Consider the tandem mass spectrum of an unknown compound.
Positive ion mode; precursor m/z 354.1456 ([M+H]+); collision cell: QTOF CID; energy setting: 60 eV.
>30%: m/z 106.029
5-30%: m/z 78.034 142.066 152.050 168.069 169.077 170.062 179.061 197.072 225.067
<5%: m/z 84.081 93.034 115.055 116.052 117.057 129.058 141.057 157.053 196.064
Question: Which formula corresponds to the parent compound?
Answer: C19H19N3O4
Question: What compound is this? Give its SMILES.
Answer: O=C(Nc1cccc(C(=O)N2CCCCC2C(=O)O)c1)c1cccnc1
Question: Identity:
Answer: 1-[3-(pyridine-3-amido)benzoyl]piperidine-2-carboxylic acid
